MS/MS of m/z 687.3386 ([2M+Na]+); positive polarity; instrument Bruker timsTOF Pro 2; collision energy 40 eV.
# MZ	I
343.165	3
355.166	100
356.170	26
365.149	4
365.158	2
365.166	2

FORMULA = C18H24N2O4
